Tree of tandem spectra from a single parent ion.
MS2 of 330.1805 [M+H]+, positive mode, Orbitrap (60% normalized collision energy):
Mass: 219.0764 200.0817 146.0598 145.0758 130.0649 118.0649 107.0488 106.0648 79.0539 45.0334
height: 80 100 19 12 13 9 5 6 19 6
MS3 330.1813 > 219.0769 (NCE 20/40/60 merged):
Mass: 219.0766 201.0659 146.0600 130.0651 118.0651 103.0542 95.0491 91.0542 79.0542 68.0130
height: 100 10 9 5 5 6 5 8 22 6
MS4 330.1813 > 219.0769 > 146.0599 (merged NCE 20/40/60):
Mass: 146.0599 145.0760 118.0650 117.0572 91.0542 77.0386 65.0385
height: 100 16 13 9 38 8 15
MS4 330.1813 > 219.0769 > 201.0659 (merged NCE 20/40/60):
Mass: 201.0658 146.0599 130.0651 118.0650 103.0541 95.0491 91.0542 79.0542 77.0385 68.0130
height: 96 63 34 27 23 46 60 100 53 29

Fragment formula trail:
C18H24N3O3+ -(C7H13N)-> C11H11N2O3+ -(H2O)-> C11H9N2O2+
Question: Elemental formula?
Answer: C18H23N3O3
Question: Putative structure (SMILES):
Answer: CCC1(C)COCCN1C(=O)c1cc(=O)n(-c2ccc(C)cc2)[nH]1
